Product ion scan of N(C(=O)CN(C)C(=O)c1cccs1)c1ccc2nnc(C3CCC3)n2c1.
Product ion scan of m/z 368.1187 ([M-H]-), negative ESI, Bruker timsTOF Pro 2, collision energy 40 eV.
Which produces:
masses = [82.996, 154.033, 157.053, 159.068, 185.047, 185.083, 187.099, 198.054, 213.078, 226.086, 228.090, 241.061, 256.085, 269.092, 284.115, 340.087]
heights = [16, 13, 11, 69, 17, 8, 19, 27, 25, 21, 22, 100, 76, 84, 16, 21]
CCS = 194.1
